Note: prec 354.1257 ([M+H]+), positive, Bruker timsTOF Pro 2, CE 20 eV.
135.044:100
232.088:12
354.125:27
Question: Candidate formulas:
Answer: C19H16FN3O3 (+2.4 ppm), C10H20ClN7O5 (-8.6 ppm), C17H24NO3PS (-8.6 ppm), C11H23ClF3N3O2S (+9.2 ppm); 85 CHNOPSFCl formulas within 10 ppm
Question: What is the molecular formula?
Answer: C19H16FN3O3
Question: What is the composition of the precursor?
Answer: C19H17FN3O3+
Question: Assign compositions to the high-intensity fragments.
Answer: 232.088 C12H11FN3O+; 135.044 C8H7O2+
Question: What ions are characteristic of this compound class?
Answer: 135.044 = methylenedioxybenzyl or methoxybenzoyl
Question: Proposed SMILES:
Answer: Cc1ccc(-n2ccnc(NCc3ccc4c(c3)OCO4)c2=O)cc1F
Question: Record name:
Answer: 3-{[(1,3-dioxaindan-5-yl)methyl]amino}-1-(3-fluoro-4-methylphenyl)-1,2-dihydropyrazin-2-one
